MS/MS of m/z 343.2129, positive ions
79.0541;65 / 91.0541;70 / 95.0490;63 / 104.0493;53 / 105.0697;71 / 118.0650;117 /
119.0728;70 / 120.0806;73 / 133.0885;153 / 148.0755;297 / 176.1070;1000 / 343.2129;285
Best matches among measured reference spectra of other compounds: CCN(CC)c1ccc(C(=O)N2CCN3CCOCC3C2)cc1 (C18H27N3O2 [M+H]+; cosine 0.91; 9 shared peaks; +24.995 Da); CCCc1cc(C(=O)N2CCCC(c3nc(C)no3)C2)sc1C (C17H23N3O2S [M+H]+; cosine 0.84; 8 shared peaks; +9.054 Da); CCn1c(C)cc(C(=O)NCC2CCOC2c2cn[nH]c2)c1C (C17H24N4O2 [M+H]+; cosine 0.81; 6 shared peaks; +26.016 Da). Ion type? [M+H]+. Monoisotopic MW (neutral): 342.2056. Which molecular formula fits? C19H26N4O2. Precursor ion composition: C19H27N4O2+. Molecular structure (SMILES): c1cc(N(CC)CC)ccc1C(=O)N1CCC(c2cc(N)on2)CC1. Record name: 3-{1-[4-(DIETHYLAMINO)BENZOYL]PIPERIDIN-4-YL}-1,2-OXAZOL-5-AMINE. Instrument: Orbitrap ID-X, MSn scans merged into one pseudo-MS2. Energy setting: stepped or merged NCE 20/30/40/60.
